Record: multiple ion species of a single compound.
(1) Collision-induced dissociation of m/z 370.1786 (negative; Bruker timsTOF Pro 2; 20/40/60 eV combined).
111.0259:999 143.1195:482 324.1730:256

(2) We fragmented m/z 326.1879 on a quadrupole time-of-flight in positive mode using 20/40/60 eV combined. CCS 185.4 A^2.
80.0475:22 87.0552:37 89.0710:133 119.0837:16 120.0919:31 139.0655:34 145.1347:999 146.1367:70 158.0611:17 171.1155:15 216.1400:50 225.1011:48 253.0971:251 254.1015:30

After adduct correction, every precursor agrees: 325.1804 from 370.1786 as [M+HCOO]-; 325.1806 from 326.1879 as [M+H]+.
FORMULA: C16H24FN3O3
FRAGMENTS: from the [M+H]+ precursor, 145.1347 C7H17N2O+, 89.0710 C3H9N2O+, 87.0552 C3H7N2O+
SMILES: CN(CC(=O)NC(C)(C)C)C(=O)NCCOc1ccc(F)cc1
